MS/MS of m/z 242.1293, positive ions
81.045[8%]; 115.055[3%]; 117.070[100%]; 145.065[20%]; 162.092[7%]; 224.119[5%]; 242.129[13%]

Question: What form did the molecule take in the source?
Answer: [M+H]+
Question: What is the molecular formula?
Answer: C14H15N3O
Question: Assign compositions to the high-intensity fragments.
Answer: 224.119 C14H14N3+, 162.092 C10H12NO+, 145.065 C10H9O+, 117.070 C9H9+, 81.045 C4H5N2+
Question: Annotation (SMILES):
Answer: O=C(NCc1cc[nH]n1)C1(c2ccccc2)CC1
Question: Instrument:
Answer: Bruker timsTOF Pro 2
Question: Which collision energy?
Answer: 20 eV
Question: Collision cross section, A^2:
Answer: 156.4
